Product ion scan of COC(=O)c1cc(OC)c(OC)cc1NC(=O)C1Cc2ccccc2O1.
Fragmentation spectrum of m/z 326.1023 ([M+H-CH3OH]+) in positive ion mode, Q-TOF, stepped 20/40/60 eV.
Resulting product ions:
strong (>30%): 326.1026 [C18H16NO5+] 208.0617 [C10H10NO4+] 91.0549 [C7H7+] 308.0914 [C18H14NO4+]
medium (5-30%): 173.0239 [C10H5O3+] 103.0549 [C8H7+] 180.0672 [C9H10NO3+] 264.0651 [C16H10NO3+] 206.0470 [C10H8NO4+] 147.0449 [C9H7O2+] 150.0557 [C8H8NO2+] 119.0498 [C8H7O+] 152.0710 [C8H10NO2+] 77.0389 [C6H5+] 149.0477 [C8H7NO2+] 236.0703 [C15H10NO2+]
Collision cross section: 176.2
